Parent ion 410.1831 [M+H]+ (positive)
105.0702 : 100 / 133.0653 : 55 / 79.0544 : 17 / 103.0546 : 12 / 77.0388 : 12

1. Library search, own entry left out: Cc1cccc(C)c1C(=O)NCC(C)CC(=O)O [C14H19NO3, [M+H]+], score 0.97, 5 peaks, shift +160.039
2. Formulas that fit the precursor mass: C21H23N5O4 (+2.0 ppm), C21H26ClF2N3O (+6.3 ppm), C21H28FNO4S (+8.6 ppm), C13H24FN7O7 (+9.0 ppm), C11H24F5N9S (-9.1 ppm); 109 CHNOPSFCl formulas within 10 ppm
3. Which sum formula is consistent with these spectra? C21H23N5O4
4. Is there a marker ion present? 77.0388 = phenyl
5. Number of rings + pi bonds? 13
6. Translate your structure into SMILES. Cc1cc(C)cc(C(=O)N2CCCC(c3nc(-c4cn(C)c(=O)[nH]c4=O)no3)C2)c1
7. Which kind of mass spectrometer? Bruker timsTOF Pro 2
8. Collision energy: 60 eV
9. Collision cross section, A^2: 194.2
